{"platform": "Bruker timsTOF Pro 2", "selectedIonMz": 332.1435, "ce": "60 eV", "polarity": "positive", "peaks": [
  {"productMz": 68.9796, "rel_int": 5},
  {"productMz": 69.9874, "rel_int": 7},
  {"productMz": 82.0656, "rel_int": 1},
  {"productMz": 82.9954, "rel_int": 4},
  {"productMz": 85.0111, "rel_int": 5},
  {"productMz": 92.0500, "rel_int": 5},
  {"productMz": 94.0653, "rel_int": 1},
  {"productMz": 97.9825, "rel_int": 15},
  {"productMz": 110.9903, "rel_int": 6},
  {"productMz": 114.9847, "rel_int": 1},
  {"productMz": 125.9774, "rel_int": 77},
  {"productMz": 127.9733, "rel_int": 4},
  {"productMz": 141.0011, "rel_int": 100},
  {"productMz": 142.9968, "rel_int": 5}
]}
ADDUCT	[M+H]+
FORMULA	C17H21N3O2S
GROUPS	amide; methoxy; secondary amine; pyridine; pyrrolidine; thiophene
NAME	3-methoxy-N-[(pyridin-3-yl)methyl]-N-[(pyrrolidin-3-yl)methyl]thiophene-2-carboxamide
SMILES	COc1ccsc1C(=O)N(Cc1cccnc1)CC1CCNC1
